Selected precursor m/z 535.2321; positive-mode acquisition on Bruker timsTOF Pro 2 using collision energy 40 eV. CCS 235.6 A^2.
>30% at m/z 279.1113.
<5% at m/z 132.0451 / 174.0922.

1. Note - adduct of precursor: [2M+Na]+
2. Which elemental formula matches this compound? C15H16N2O2
3. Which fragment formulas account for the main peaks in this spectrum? 279.1113 C15H16N2NaO2+; 174.0922 C11H12NO+
4. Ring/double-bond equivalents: 9
5. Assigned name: 2-methyl-1-(5-methyl-1,2-oxazole-3-carbonyl)-1,2,3,4-tetrahydroquinoline
6. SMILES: Cc1cc(C(=O)N2c3ccccc3CCC2C)no1
